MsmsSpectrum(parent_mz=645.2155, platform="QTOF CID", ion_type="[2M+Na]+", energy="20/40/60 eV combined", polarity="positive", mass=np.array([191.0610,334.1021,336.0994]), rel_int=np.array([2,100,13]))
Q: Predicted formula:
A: C14H21N3OS2
Q: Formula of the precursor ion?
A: C28H42N6NaO2S4+
Q: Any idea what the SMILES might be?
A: c1sc(C)nc1C1CCCN1C(=O)NCC1CCSC1
